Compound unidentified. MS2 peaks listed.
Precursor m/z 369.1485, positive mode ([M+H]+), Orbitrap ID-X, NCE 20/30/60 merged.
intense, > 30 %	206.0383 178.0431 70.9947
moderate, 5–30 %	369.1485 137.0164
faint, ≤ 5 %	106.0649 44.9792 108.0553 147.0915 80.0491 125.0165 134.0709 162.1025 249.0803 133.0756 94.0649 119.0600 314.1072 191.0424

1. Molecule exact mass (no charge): 368.1419
2. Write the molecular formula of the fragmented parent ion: C18H21N6OS+
3. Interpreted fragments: 206.0383 C9H8N3OS+; 178.0431 C8H8N3S+; 147.0915 C9H11N2+; 137.0164 C6H5N2S+; 106.0649 C7H8N+; 80.0491 C5H6N+
4. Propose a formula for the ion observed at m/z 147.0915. C9H11N2+
5. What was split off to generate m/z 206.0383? C9H13N3
6. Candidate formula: C18H20N6OS
7. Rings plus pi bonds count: 12
8. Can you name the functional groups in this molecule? amide; secondary amine; pyridine; piperazine; pyrazole; thiazole
9. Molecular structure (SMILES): Cc1nc(-c2cnn(C)c2)sc1C(=O)N1CCNCC1c1cccnc1
10. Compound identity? 1-[4-methyl-2-(1-methyl-1H-pyrazol-4-yl)-1,3-thiazole-5-carbonyl]-2-(pyridin-3-yl)piperazine
